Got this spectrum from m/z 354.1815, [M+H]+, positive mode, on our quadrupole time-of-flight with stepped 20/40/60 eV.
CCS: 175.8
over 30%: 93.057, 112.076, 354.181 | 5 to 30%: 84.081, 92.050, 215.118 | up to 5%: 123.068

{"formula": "C20H23N3O3", "smiles": "c1(COc2ccc(NC(=O)C3CCCC(=O)N3C)c(C)c2)cccnc1"}
